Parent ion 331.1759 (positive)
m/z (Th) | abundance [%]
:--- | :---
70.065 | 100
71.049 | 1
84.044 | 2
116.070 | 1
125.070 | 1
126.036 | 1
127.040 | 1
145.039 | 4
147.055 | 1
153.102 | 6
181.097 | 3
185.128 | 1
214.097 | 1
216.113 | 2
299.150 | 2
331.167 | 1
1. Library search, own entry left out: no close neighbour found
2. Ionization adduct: [M+H]+
3. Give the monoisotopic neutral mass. 330.1692
4. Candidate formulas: C12H23ClN8O (+0.9 ppm), C15H24F2N4S (-1.1 ppm), C17H22N4O3 (-1.7 ppm); 22 CHNOPSFCl formulas within 5 ppm
5. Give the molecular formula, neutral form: C17H22N4O3
6. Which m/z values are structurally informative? 70.065 = pyrrolinium (proline/pyrrolidine immonium)
7. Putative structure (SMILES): COCCCNC(=O)N1CCCC1c1nc(-c2ccccc2)no1
8. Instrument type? Orbitrap ID-X
9. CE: 30% (normalized)
